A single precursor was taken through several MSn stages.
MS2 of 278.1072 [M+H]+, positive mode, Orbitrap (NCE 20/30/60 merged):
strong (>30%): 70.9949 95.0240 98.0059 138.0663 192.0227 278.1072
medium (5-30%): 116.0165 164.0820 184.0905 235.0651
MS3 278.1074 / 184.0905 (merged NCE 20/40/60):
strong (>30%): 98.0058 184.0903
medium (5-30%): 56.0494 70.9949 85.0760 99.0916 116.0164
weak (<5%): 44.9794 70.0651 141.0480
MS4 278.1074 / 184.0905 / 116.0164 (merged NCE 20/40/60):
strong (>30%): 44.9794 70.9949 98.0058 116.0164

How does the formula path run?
C12H16N5OS+, minus C4H2N2O gives C8H14N3S+
Formula: C12H15N5OS
Smiles: O=C(c1ccn[nH]1)N1CCN(Cc2cscn2)CC1
